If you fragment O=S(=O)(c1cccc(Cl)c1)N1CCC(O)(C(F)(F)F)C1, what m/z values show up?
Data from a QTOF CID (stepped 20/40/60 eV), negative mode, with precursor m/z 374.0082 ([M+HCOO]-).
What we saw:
strong (>30%): 258.000 174.963
medium (5-30%): 328.003 111.001
